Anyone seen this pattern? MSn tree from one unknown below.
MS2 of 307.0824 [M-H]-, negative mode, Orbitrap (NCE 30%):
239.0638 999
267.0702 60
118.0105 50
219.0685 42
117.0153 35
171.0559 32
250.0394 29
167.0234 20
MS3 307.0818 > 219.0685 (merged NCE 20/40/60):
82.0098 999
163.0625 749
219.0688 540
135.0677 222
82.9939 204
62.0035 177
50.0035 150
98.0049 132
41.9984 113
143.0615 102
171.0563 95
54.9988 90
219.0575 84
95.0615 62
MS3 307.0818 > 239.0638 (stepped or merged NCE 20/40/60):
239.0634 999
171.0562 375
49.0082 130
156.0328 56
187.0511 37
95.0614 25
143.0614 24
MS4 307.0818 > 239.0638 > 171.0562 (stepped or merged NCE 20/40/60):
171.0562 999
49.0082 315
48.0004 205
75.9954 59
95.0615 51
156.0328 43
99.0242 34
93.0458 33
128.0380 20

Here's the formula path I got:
C11H11F4N4O2- -(CH3F3O)-> C10H8FN4O-
Deduce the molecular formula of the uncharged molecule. C11H12F4N4O2. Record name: [3,5-bis(difluoromethyl)-5-hydroxy-4,5-dihydro-1H-pyrazol-1-yl](1,5-dimethyl-1H-pyrazol-3-yl)methanone. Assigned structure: Cc1cc(C(=O)N2N=C(C(F)F)CC2(O)C(F)F)nn1C.
